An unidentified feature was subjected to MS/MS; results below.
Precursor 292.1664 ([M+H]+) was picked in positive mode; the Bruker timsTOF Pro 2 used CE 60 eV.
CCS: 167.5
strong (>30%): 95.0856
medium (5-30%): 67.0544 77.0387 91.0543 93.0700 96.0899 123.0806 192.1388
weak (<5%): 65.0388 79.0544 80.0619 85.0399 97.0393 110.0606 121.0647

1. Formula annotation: C15H21N3O3
2. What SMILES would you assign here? CC(C(=O)NC1COCC1Oc1cn[nH]c1)=C1CCCC1
